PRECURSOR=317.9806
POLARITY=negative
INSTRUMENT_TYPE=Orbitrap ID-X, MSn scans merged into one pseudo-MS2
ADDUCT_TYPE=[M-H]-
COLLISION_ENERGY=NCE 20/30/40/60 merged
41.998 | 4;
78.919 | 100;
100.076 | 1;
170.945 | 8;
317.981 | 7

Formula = C11H14BrNO3S
Fragments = 78.919 Br-, 41.998 CNO-
Smiles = CCCCC(=O)NS(=O)(=O)c1ccccc1Br
